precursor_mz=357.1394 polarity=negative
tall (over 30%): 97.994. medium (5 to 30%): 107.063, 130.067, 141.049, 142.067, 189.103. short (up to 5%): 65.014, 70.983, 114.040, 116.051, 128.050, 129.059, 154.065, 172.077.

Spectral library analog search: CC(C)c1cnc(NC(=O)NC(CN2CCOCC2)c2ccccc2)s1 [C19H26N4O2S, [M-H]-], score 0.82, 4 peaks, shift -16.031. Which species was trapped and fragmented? [M-H]-. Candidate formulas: C18H22N4O2S (+0.9 ppm), C13H28FN2O4PS (-6.9 ppm), C20H20F2N2O2 (-7.3 ppm); 76 CHNOPSFCl formulas within 10 ppm. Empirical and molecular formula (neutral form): C18H22N4O2S. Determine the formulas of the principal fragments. 189.103 C11H13N2O-, 142.067 C10H8N-, 141.049 C6H9N2S-, 130.067 C9H8N-, 129.059 C9H7N-, 116.051 C8H6N-, 114.040 C5H8NS-, 97.994 C3H2N2S-. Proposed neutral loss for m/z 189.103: C7H8N2OS. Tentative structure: CCCc1cnc(NC(=O)NC(CO)Cc2c[nH]c3ccccc23)s1. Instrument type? Bruker timsTOF Pro 2. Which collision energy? 60 eV. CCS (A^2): 193.4.
